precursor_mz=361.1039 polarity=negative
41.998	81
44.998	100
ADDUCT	[M+HCOO]-
NEUTRAL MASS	316.1059
FORMULA	C16H16N2O5
PRECURSOR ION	C17H17N2O7-
DIAGNOSTIC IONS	41.998 = cyanate
SMILES	COc1ccc(C(=O)NCc2ccc(OC)c(C(=O)O)c2)cn1
INSTRUMENT	Orbitrap ID-X
COLLISION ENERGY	NCE 60%
